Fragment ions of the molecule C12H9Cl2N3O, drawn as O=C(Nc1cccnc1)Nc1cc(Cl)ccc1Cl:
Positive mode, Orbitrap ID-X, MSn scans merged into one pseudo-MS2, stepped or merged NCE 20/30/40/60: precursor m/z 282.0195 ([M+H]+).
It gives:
peak | Peak m/z | RelativeIntensity % | assignment
:--- | :--- | :--- | :---
1 | 121.039 | 100 | C6H5N2O+
2 | 282.020 | 24 | C12H10Cl2N3O+
3 | 95.060 | 15 | C5H7N2+
4 | 96.044 | 6 | 
5 | 93.045 | 6 | C5H5N2+
6 | 79.042 | 5 | C5H5N+
7 | 78.034 | 4 | C5H4N+
8 | 94.029 | 4 | 
9 | 56.049 | 4 | 
10 | 66.034 | 4 | 
11 | 68.049 | 4 | 
12 | 127.018 | 3 | 
13 | 161.987 | 3 | C6H6Cl2N+
14 | 51.023 | 2 | 
15 | 84.960 | 2 | 
